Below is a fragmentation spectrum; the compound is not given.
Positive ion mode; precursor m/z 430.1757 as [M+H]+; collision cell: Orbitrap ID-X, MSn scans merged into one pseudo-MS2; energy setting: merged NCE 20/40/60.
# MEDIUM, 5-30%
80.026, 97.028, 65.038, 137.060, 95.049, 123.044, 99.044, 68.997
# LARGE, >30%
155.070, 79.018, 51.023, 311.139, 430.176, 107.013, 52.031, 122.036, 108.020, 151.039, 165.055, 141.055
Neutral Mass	429.1689
Precursor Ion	C25H24N3O4+
Fragments	165.055 C9H9O3+, 151.039 C8H7O3+, 122.036 C7H6O2+
Formula	C25H23N3O4
Rdbe	16
Groups	amide, methoxy, benzene ring, pyrimidine
Smiles	COc1cc(OC)cc(C(=O)Nc2ccc(-n3c(C)nc4ccccc4c3=O)cc2C)c1
